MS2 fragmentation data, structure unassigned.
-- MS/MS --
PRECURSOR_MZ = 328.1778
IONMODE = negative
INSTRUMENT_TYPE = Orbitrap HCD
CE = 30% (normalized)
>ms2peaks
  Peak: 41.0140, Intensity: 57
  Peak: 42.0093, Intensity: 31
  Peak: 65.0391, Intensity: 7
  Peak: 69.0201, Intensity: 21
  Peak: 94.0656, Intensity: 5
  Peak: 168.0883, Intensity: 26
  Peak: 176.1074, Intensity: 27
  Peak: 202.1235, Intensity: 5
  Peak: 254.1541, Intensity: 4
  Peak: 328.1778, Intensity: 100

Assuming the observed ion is [M-H]-, M is 328.1778 + 1.0073 = 329.1851 Da.
Elemental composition C17H23N5O2 (-0.3 ppm, RDBE 9), picked from 13 formulas within 5 ppm.
Explained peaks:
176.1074 C11H14NO-, loss of C6H8N4O
168.0883 C6H10N5O-, loss of C11H12O
94.0656 C6H8N-, loss of C11H14N4O2
69.0201 CHN4-, loss of C16H21NO2
65.0391 C5H5-, loss of C12H17N5O2
Matched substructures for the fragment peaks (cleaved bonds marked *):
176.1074 *N(*)C(=O)CC(CC)c1ccccc1
168.0883 *N1CCC(O)(c2nn[nH]n2)CC1
69.0201 *c1nn[nH]n1
Match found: C17H23N5O2 / N1(C(=O)CC(CC)c2ccccc2)CCC(O)(c2nn[nH]n2)CC1
